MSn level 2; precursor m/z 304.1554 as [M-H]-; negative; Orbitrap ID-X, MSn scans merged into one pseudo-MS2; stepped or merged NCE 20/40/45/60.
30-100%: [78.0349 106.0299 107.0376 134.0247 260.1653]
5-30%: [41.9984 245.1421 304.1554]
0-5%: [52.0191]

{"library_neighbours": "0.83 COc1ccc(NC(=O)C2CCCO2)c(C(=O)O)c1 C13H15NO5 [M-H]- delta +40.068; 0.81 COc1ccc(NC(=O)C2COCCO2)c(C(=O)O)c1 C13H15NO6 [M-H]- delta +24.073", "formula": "C17H23NO4", "fragments": "260.1653 C16H22NO2-, 134.0247 C7H4NO2-, 78.0349 C5H4N-", "diagnostic_ions": "41.9984 = cyanate", "smiles": "COc1ccc(NC(=O)C2CCC(C)(C(=O)O)C2(C)C)cc1"}
